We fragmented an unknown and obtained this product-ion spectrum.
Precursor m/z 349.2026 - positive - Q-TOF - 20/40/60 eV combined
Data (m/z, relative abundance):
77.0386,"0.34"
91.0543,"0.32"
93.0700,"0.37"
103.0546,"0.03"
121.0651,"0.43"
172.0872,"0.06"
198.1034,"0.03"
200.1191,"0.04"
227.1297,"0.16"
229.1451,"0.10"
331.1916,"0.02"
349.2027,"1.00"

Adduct [M+H]+ -> M = 349.2026 - 1.0073 = 348.1953 Da
Even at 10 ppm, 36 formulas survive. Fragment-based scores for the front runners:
C21H24N4O +0.9 ppm, 100%
C18H25FN4O2 -2.4 ppm, 100%
C19H29N2O2P -3.9 ppm, 100%
C20H29ClN2O -4.4 ppm, 100%
C20H28O5 +4.7 ppm, 100%
Coverage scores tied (C21H24N4O, C20H28O5); formula set to C21H24N4O (+0.9 ppm, RDBE 12).
Main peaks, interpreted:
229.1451 C13H17N4+, loss of C8H8O
227.1297 C13H15N4+, loss of C8H10O
172.0872 C10H10N3+, loss of C11H15NO
121.0651 C8H9O+, loss of C13H16N4
93.0700 C7H9+, loss of C14H16N4O
91.0543 C7H7+, loss of C14H18N4O; benzyl/tropylium
77.0386 C6H5+, loss of C15H20N4O; phenyl
Matched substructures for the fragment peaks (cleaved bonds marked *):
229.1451 *N1CCCC(c2n[nH]c(-c3ccccc3)n2)C1
227.1297 *N1CCCC(c2n[nH]c(-c3ccccc3)n2)C1
121.0651 *Cc1ccc(CO)cc1
77.0386 *c1ccccc1
What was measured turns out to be OCc1ccc(CN2CCCC(c3n[nH]c(-c4ccccc4)n3)C2)cc1, i.e. C21H24N4O.
